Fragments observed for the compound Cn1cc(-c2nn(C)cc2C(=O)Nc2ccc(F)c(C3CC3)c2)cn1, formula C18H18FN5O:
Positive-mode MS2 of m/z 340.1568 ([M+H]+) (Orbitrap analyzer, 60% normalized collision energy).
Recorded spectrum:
{"peak_list": [[42.0340,8],[93.0448,3,"C5H5N2+"],[95.0605,2],[107.0605,2],[119.0605,3],[120.0558,22],[121.0397,4],[132.0558,2,"C7H6N3+"],[134.0714,7],[135.0554,11],[136.0759,3],[148.0506,83],[161.0824,2,"C8H9N4+"],[162.0664,24],[174.0539,18,"C8H6N4O+"],[189.0773,100,"C9H9N4O+"]]}
